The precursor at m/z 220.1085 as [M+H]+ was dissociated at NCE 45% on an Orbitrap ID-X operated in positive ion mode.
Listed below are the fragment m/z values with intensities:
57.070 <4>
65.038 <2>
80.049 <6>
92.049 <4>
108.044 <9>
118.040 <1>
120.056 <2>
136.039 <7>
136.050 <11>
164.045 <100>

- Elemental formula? C11H13N3O2
- SMILES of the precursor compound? CC(C)Cn1ncc2cc(C(=O)O)cnc21
